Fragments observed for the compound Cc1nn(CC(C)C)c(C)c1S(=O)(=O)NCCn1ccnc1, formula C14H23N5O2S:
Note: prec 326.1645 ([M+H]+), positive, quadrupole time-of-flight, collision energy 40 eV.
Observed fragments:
69.046 32
98.097 34
109.077 21
151.124 98
159.023 451
167.119 38
215.086 999
258.128 101
